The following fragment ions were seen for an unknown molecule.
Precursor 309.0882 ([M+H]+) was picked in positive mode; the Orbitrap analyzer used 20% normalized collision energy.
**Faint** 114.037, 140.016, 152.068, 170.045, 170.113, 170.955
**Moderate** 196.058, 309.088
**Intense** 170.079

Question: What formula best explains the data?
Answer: C12H15F3N2O2S
Question: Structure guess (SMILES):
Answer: Cc1cscc1NC(=O)N1CCC(O)(C(F)(F)F)CC1
